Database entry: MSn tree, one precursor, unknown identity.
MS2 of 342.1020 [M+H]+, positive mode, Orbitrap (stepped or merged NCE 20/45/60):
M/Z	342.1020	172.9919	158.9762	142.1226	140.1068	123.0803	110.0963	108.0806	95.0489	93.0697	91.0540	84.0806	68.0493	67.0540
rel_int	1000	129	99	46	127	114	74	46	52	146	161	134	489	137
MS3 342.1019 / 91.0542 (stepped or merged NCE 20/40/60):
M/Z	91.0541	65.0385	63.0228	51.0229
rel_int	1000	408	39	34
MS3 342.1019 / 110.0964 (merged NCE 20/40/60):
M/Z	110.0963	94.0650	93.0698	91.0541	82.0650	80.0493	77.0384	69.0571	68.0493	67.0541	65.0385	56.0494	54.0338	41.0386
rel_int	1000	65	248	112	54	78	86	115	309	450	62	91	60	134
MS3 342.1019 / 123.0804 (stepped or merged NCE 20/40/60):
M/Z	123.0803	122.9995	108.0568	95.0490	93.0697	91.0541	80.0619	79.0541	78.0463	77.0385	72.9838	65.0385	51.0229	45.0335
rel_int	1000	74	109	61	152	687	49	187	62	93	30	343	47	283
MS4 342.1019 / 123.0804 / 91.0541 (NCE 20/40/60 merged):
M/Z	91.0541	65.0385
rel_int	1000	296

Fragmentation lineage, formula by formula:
C17H22Cl2NO2+, minus C10H15Cl2NO2 gives C7H7+
C17H22Cl2NO2+, minus C10H10Cl2O2 gives C7H12N+
C17H22Cl2NO2+, minus C9H11Cl2NO gives C8H11O+, minus CH4O gives C7H7+
Formula: C17H21Cl2NO2. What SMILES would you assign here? COC1CC2CCC(C1)N2C(=O)CCc1ccc(Cl)c(Cl)c1.
